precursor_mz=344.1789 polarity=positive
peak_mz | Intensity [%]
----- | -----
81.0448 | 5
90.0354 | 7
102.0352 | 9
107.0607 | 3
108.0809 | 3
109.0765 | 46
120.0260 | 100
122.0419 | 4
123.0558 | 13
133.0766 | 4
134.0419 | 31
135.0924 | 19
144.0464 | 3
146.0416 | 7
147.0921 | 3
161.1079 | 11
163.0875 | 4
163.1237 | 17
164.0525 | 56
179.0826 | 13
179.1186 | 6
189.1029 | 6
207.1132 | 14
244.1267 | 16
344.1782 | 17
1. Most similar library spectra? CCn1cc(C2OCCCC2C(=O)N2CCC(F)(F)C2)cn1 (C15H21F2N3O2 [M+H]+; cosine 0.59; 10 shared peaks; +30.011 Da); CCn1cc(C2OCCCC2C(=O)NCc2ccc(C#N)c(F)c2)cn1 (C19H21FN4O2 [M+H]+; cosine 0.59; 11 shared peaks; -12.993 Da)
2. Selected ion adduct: [M+H]+
3. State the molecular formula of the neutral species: C16H23F2N3O3
4. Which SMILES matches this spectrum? CCn1cc(C2OCCCC2C(=O)N2CCOCC(F)(F)C2)cn1
5. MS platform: Bruker timsTOF Pro 2
6. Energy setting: 40 eV
7. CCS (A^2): 172.0
